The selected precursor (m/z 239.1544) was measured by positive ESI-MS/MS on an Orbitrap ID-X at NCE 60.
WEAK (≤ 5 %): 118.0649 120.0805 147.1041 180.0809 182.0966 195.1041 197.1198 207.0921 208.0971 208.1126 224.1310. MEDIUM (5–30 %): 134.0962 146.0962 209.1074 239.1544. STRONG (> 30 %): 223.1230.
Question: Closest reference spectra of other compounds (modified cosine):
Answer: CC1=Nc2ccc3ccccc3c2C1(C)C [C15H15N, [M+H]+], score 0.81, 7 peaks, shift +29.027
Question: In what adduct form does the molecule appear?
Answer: [M]+
Question: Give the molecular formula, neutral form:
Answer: C16H19N2+
Question: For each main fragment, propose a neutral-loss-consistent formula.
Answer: 223.1230 C15H15N2+, 209.1074 C14H13N2+, 134.0962 C9H12N+
Question: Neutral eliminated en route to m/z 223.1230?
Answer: CH4
Question: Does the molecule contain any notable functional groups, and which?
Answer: aniline nitrogen; benzene ring; pyridine
Question: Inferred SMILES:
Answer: CN(C)c1ccc(C=Cc2cccc[n+]2C)cc1
Question: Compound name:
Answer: N,N-dimethyl-4-[2-(1-methylpyridin-1-ium-2-yl)ethenyl]aniline
